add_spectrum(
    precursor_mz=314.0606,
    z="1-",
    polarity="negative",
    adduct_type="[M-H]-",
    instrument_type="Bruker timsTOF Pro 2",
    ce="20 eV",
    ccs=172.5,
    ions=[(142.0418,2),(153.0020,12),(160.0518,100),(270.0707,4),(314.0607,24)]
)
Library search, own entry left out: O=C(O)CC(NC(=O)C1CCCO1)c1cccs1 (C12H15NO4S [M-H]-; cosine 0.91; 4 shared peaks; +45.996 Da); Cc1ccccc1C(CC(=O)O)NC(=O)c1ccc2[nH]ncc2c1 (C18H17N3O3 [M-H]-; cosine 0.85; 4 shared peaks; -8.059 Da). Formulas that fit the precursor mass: C15H13N3O3S (+0.4 ppm), C14H18ClNO3S (-5.4 ppm), C13H12F3N3OS (+8.1 ppm); 64 CHNOPSFCl formulas within 10 ppm. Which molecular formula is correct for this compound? C15H13N3O3S. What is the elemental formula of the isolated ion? C15H12N3O3S-. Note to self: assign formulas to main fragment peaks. 270.0707 C14H12N3OS-, 160.0518 C8H6N3O-, 153.0020 C7H5O2S-. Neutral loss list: CO2 (carbon dioxide) to 270.0707. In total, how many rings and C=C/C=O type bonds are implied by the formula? 11. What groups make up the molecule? carboxylic acid, amide, benzene ring, thiophene, pyrazole. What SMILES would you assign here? O=C(O)CC(NC(=O)c1cccc2cn[nH]c12)c1cccs1.
